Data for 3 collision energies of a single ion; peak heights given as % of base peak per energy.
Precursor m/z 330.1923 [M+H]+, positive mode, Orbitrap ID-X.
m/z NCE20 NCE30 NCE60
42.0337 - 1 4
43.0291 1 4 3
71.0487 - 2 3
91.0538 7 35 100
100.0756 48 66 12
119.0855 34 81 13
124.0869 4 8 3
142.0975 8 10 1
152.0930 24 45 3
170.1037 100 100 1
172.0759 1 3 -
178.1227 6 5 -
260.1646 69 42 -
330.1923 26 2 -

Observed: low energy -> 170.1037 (C6H12N5O+) base peak; high energy -> 91.0538 (C7H7+) base peak.
{"formula": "C17H23N5O2", "smiles": "CCC(CC(=O)N1CCC(O)(c2nn[nH]n2)CC1)c1ccccc1"}
